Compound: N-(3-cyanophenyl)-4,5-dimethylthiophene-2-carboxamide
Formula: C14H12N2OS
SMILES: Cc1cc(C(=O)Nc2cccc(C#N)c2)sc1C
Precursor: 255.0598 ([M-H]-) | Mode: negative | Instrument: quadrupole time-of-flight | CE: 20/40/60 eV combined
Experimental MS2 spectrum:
* mz = 70.996 intensity = 72
* mz = 80.980 intensity = 21
* mz = 96.004 intensity = 56
* mz = 111.027 intensity = 807
* mz = 143.025 intensity = 561
* mz = 255.060 intensity = 999
